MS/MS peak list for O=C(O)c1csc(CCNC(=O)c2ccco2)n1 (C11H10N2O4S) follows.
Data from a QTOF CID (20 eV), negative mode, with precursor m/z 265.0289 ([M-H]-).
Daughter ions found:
m/z  intensità [%]  assegnazione
110.024  7  C5H4NO2-
134.025  100
180.013  5
187.052  3
221.038  45  C10H9N2O2S-
